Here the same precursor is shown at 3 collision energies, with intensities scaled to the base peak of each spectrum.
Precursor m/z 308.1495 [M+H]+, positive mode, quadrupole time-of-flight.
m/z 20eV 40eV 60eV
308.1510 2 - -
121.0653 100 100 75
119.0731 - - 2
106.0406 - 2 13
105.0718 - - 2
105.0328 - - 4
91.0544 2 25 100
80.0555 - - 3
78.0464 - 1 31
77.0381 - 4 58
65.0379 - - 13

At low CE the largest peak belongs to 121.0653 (C8H9O+); by high CE, 91.0544 (C7H7+) is largest.
Q: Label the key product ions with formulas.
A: 121.0653 C8H9O+, 106.0406 C7H6O+, 91.0544 C7H7+, 78.0464 C6H6+, 77.0381 C6H5+, 65.0379 C5H5+
Q: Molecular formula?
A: C16H21NO5
Q: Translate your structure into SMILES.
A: COc1cccc(COC(C)C(=O)N2CCCC2C(=O)O)c1
